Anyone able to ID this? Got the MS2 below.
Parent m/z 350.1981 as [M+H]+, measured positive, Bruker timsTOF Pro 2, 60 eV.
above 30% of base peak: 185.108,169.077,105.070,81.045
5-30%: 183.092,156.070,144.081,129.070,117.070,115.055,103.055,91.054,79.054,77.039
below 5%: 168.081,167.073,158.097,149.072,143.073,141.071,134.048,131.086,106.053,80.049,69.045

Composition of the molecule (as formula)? C20H23N5O. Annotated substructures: urea, benzene ring, pyridine, imidazole. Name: 3-{[1-(2-phenylethyl)-1H-imidazol-2-yl]methyl}-1-[1-(pyridin-4-yl)ethyl]urea. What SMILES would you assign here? C(Cc1ccccc1)n1ccnc1CNC(=O)NC(C)c1ccncc1.
